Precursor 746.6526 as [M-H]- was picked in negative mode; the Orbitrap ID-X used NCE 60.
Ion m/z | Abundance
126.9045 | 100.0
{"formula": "C14H8I4O4", "class": "Benzene and substituted derivatives / Diphenylethers", "smiles": "O=C(O)Cc1cc(I)c(Oc2cc(I)c(O)c(I)c2)c(I)c1", "name": "Tetrac"}
